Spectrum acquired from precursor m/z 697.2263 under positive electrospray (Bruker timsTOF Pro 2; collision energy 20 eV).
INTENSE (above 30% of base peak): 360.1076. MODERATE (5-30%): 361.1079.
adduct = [2M+Na]+
formula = C17H15N5O3
precursor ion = C34H30N10NaO6+
